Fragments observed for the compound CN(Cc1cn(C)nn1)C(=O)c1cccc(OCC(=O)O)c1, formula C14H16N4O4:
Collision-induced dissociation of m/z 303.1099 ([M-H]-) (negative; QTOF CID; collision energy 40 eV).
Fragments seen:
30-100%	150.056 [C8H8NO2-]
5-30%	92.027 / 93.035 [C6H5O-] / 107.051 [C7H7O-] / 146.025 [C8H4NO2-] / 148.040 [C8H6NO2-] / 161.049 / 201.068 / 245.105 [C12H13N4O2-]
0-5%	118.031 [C7H4NO-] / 132.046 [C8H6NO-] / 144.045 [C9H6NO-] / 149.048 / 164.073 [C9H10NO2-] / 174.055 [C10H8NO2-]
Ion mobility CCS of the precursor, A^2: 166.6
